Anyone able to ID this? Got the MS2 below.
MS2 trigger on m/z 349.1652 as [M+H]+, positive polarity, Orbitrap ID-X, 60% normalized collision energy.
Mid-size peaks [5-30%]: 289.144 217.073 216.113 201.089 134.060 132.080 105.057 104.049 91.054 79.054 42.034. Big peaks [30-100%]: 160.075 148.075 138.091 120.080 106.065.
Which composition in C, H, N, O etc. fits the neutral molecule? C20H20N4O2
Predicted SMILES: CN(C)c1cccc(-c2nc(C3CC(=O)N(c4ccccc4)C3)no2)c1
